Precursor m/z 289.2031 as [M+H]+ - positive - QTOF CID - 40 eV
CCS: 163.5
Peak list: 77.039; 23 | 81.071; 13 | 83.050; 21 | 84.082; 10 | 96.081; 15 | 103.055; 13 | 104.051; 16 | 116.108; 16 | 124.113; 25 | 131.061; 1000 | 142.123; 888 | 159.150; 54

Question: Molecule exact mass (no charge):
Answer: 288.1950
Question: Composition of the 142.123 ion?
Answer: C8H16NO+
Question: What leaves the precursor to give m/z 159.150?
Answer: C8H6N2
Question: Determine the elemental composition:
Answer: C16H24N4O
Question: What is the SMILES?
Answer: OCC1CCN(CCNCc2cccc3cn[nH]c23)CC1
